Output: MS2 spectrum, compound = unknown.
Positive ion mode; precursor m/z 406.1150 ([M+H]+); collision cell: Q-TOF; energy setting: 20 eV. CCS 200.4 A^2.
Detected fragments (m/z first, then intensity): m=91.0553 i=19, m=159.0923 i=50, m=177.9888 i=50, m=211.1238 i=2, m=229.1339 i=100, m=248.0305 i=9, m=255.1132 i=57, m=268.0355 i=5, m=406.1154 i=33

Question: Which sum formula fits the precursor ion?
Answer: C18H18F2N5O2S+
Question: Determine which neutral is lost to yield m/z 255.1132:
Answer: C3H3F2N3S
Question: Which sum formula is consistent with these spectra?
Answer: C18H17F2N5O2S
Question: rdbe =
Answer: 12
Question: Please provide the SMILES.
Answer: O=C(Nc1nnc(C(F)F)s1)C1CCOC1c1cnn(Cc2ccccc2)c1
